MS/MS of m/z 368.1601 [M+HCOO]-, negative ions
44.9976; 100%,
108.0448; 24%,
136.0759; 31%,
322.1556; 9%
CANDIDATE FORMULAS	C12H26FN5S2 (+1.6 ppm), C14H22ClN7 (-1.9 ppm), C11H25N5O4S (-2.6 ppm), C19H21N3O2 (-4.6 ppm); 16 CHNOPSFCl formulas within 5 ppm
FORMULA	C19H21N3O2
PRECURSOR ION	C20H22N3O4-
NEUTRAL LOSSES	CH2O2 (formic acid from the adduct) to 322.1556
NAME	1-(2-ethoxyphenyl)-3-(1-ethyl-1H-indol-3-yl)urea
SMILES	CCOc1ccccc1NC(=O)Nc1cn(CC)c2ccccc12
INSTRUMENT	Orbitrap ID-X
COLLISION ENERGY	NCE 20%
